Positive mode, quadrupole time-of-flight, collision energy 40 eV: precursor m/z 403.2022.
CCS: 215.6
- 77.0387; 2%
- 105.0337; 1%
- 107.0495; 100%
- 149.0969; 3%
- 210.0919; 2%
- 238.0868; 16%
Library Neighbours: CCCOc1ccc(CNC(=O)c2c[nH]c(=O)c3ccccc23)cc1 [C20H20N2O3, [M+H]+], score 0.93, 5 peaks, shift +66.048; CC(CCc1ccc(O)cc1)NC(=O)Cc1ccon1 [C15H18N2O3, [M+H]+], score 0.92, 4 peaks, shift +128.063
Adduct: [M+H]+
Neutral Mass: 402.1943
Formula: C25H26N2O3
Fragments: 238.0868 C15H12NO2+, 107.0495 C7H7O+
Diagnostic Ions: 107.0495 = hydroxybenzyl; 77.0387 = phenyl
Groups: amide, benzene ring
Smiles: Cc1ccc(C(=O)NCc2ccc(OC(C)C)cc2)cc1NC(=O)c1ccccc1
